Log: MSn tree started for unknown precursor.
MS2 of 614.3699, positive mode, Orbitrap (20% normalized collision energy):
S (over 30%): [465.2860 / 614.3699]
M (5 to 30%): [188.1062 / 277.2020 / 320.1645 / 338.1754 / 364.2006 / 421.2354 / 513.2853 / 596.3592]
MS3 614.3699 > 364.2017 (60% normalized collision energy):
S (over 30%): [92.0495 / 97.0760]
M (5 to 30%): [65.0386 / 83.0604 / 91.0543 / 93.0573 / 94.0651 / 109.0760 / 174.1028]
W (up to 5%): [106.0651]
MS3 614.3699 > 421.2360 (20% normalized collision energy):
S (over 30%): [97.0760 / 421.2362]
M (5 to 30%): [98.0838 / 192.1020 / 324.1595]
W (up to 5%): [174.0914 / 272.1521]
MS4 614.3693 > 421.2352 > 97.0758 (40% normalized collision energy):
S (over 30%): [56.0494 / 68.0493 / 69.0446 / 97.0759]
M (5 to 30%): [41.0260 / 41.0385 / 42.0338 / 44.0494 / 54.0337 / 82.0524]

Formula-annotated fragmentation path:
C36H48N5O4+ -(C14H22N2O2)-> C22H26N3O2+
ADDUCT	[M+H]+
FORMULA	C36H47N5O4
CLASS	Organic acids and derivatives > Carboxylic acids and derivatives > Amino acids, peptides, and analogues
SMILES	CC(C)(C)NC(=O)C1CN(Cc2cccnc2)CCN1CC(O)CC(Cc1ccccc1)C(=O)NC1c2ccccc2CC1O
NAME	indinavir
